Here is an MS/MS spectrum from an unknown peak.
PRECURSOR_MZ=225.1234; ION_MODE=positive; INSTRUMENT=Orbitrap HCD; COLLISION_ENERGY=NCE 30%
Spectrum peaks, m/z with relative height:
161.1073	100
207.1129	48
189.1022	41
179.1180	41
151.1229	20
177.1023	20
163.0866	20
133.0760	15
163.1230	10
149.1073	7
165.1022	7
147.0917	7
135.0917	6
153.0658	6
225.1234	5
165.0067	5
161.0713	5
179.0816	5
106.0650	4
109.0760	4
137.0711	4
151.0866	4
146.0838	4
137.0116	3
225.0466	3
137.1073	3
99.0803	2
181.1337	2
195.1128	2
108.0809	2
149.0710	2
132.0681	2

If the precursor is [M+H]+, then M = 225.1234 - 1.0073 = 224.1161 Da.
Even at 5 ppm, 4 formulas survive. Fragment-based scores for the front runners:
C11H16N2O3 +0.1 ppm, 87%
C9H18F2N2S +1.1 ppm, 0%
C6H17ClN6O +4.0 ppm, 4%
C8H17FN2O4 -5.0 ppm, 1%
Checked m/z 161.1073 again - fits C10H13N2+ under C11H16N2O3, nothing fits under C6H17ClN6O.
Looks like C11H16N2O3 is the answer: fragments fit, +0.1 ppm, RDBE 5.
What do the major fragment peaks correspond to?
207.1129 C11H15N2O2+, loss of water (H2O)
189.1022 C11H13N2O+, loss of two waters (H4O2)
179.1180 C10H15N2O+, loss of formic acid (or H2O + CO) (CH2O2)
177.1023 C10H13N2O+, loss of CH4O2
163.1230 C10H15N2+, loss of CH2O3
163.0866 C9H11N2O+, loss of C2H6O2
161.1073 C10H13N2+, loss of CH4O3
151.1229 C9H15N2+, loss of C2H2O3
133.0760 C8H9N2+, loss of C3H8O3
Matched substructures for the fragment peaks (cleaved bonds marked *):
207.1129 *C(=O)c1cn(CC)nc1C1CCOCC1
179.1180 *c1cn(CC)nc1C1CCOCC1
177.1023 *c1cn(CC)nc1C1CCOCC1
163.0866 *Cn1cc(*)c(C2CCOCC2)n1
It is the C11H16N2O3 compound drawn as c1(C(=O)O)cn(CC)nc1C1CCOCC1.
